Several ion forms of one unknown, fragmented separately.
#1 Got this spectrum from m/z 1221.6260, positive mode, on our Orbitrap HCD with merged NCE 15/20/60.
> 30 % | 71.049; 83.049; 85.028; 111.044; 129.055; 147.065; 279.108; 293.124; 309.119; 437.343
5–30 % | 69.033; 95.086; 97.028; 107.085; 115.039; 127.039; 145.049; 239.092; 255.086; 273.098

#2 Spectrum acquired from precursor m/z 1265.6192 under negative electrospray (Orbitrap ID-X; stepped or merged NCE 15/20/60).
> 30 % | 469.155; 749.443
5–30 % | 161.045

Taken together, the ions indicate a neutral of 1220.6187 from 1221.6260 as [M+H]+, 1220.6210 from 1265.6192 as [M+HCOO]-.
formula	C59H96O26
fragments	from the [M+H]+ precursor, 309.119 C12H21O9+, 293.124 C12H21O8+, 129.055 C6H9O3+, 111.044 C6H7O2+, 85.028 C4H5O2+
np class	Terpenoids / Triterpenoids / Lupane triterpenoids
name	Anemoside B4
smiles	C=C(C)C1CCC2(C(=O)OC3OC(COC4OC(CO)C(OC5OC(C)C(O)C(O)C5O)C(O)C4O)C(O)C(O)C3O)CCC3(C)C(CCC4C5(C)CCC(OC6OCC(O)C(O)C6OC6OC(C)C(O)C(O)C6O)C(C)(CO)C5CCC43C)C12
